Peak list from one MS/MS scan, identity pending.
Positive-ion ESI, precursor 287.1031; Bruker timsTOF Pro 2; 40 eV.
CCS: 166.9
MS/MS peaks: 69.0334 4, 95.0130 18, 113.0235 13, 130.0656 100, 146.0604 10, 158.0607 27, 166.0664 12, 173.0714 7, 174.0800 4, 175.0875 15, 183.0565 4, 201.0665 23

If [M+H]+ is correct, the neutral compound is 287.1031 - 1.0073 = 286.0958 Da.
A 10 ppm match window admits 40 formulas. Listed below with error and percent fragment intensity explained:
C15H14N2O4 +1.6 ppm, 100%
C9H15N6O3P +5.2 ppm, 100%
C8H11FN8O3 +7.0 ppm, 100%
C13H11FN6O -7.0 ppm, 87%
C15H15ClN4 -9.4 ppm, 85%
Parsimony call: C15H14N2O4 (+1.6 ppm, RDBE 10) beats C9H15N6O3P, which covers the fragments equally but needs more heteroatom kinds.
Major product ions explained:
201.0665 C11H9N2O2+, loss of C4H6O2
175.0875 C10H11N2O+, loss of C5H4O3
173.0714 C10H9N2O+, loss of C5H6O3
158.0607 C10H8NO+, loss of C5H7NO3
146.0604 C9H8NO+, loss of C6H7NO3
130.0656 C9H8N+, loss of C6H7NO4
113.0235 C5H5O3+, loss of C10H10N2O
95.0130 C5H3O2+, loss of C10H12N2O2
69.0334 C4H5O+, loss of C11H10N2O3
Possible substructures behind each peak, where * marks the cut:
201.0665 *C(=O)NCc1cc(=O)[nH]c2ccccc12
175.0875 *NCc1cc(=O)[nH]c2ccccc12
173.0714 *NCc1cc(=O)[nH]c2ccccc12
158.0607 *Cc1cc(=O)[nH]c2ccccc12
It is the C15H14N2O4 compound drawn as O=C(O)C1(C(=O)NCc2cc(=O)[nH]c3ccccc23)CC1.
